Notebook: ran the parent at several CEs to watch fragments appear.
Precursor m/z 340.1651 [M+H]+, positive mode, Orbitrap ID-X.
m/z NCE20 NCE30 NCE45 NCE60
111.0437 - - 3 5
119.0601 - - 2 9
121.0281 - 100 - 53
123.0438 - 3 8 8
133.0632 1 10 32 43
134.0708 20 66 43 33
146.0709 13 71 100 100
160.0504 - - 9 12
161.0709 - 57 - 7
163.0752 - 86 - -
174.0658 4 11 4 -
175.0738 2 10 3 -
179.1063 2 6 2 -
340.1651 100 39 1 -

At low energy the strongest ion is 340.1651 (C19H22N3O3+), but at high energy 146.0709 (C8H8N3+) outgrows it.
- Elemental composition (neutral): C19H21N3O3
- Putative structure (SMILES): CCCCOc1cccc(OCC(=O)Nc2nc3ccccc3[nH]2)c1
